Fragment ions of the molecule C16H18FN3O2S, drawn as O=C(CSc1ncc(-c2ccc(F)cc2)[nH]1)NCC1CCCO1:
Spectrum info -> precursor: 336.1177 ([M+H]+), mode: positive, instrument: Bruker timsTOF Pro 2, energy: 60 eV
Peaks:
> 207.0395 / 59 <C10H8FN2S+>
> 194.0303 / 39 <C9H7FN2S+>
> 193.0234 / 70 <C9H6FN2S+>
> 166.0125 / 290
> 163.0669 / 130 <C9H8FN2+>
> 139.0018 / 67
> 135.0482 / 1000
> 122.0409 / 22
> 109.0451 / 86 <C7H6F+>
> 108.0376 / 37
Ion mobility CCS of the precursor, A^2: 185.8
